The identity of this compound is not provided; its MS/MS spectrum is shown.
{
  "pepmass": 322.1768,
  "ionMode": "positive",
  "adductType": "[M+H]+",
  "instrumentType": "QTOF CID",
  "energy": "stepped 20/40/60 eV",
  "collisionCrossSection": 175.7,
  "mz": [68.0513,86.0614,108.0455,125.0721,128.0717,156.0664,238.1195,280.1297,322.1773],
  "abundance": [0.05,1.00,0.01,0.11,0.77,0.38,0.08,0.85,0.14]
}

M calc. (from [M+H]+): 322.1768 - 1.0073 = 321.1695 Da
Within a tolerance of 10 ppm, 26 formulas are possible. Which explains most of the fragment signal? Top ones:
C16H23N3O4 +2.1 ppm, 100%
C11H24ClN7O2 +4.7 ppm, 100%
C10H24N7O3P +5.3 ppm, 100%
C9H20FN9O3 +6.9 ppm, 100%
C14H22F3N3O2 +9.7 ppm, 88%
Candidate C16H23N3O4 preferred (+2.1 ppm, RDBE 7); candidates such as C11H24ClN7O2 achieve the same coverage only with more heteroatom kinds.
With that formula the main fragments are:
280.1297 C13H18N3O4+, loss of propene (C3H6)
238.1195 C11H16N3O3+, loss of C5H8O
156.0664 C7H10NO3+, loss of C9H14N2O
128.0717 C6H10NO2+, loss of C10H14N2O2
125.0721 C6H9N2O+, loss of C10H15NO3
86.0614 C4H8NO+, loss of C12H16N2O3
68.0513 C4H6N+, loss of C12H18N2O4
Structural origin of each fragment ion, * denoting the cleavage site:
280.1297 *Oc1cc(CNC(=O)C2CC(O)CN2C(C)=O)ccn1
238.1195 *Oc1cc(CNC(=O)C2CC(O)CN2*)ccn1
156.0664 *C(=O)C1CC(O)CN1C(C)=O
128.0717 *C1CC(O)CN1C(C)=O
Conclusion: (2R,4R)-1-acetyl-4-hydroxy-N-{[2-(propan-2-yloxy)pyridin-4-yl]methyl}pyrrolidine-2-carboxamide, C16H23N3O4, CC(=O)N1CC(O)CC1C(=O)NCc1ccnc(OC(C)C)c1.
